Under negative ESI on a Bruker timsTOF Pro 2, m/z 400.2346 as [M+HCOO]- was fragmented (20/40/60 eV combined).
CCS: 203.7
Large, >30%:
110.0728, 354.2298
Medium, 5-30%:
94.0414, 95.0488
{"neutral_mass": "355.2372", "formula": "C20H29N5O", "fragments": "354.2298 C20H28N5O-; 110.0728 C5H8N3-; 95.0488 C6H7O-; 94.0414 C4H4N3-", "smiles": "CC(C)c1nncn1CCNC(=O)C1CCCCN1Cc1ccccc1"}
